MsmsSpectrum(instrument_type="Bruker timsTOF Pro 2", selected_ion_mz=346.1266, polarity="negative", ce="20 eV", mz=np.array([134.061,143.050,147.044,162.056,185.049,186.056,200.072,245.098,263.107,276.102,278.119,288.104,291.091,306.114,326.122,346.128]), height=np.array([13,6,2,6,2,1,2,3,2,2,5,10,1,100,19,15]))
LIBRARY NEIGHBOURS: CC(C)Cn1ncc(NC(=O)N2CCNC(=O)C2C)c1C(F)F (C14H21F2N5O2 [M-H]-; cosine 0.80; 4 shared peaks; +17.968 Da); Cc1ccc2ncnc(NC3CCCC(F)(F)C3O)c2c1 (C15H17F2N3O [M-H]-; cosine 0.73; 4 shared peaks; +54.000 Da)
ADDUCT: [M-H]-
FORMULA: C19H19F2NO3
FRAGMENTS: 326.122 C19H17FNO3-, 306.114 C19H16NO3-, 134.061 C8H8NO-
RDBE: 10
NAME: rac-(2R,3R)-2-(difluoromethyl)-N-{[2-(hydroxymethyl)phenyl]methyl}-3,4-dihydro-2H-1-benzopyran-3-carboxamide
SMILES: O=C(NCc1ccccc1CO)C1Cc2ccccc2OC1C(F)F
